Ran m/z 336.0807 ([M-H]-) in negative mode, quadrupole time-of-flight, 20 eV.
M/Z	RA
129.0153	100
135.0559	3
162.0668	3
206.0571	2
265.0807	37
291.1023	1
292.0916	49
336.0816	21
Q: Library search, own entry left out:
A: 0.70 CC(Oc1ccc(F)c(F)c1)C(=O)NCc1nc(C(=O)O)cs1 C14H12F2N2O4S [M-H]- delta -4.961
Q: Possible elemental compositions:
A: C10H11N9O5 (-1.0 ppm), C15H13F2N3O4 (+1.7 ppm), C10H17ClFN7OS (-2.4 ppm), C12H17ClF5NO2 (+3.5 ppm), C17H20ClNO2S (-7.0 ppm); 84 CHNOPSFCl formulas within 10 ppm
Q: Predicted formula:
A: C15H13F2N3O4
Q: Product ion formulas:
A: 292.0916 C14H12F2N3O2-; 162.0668 C8H8N3O-; 129.0153 C6H3F2O-
Q: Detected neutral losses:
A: CO2 (carbon dioxide) to 292.0916
Q: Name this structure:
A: 3-[3-(3,5-difluorophenoxy)pyrrolidine-1-carbonyl]-1H-pyrazole-5-carboxylic acid
Q: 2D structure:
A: c1c(F)cc(F)cc1OC1CCN(C(=O)c2cc(C(=O)O)[nH]n2)C1
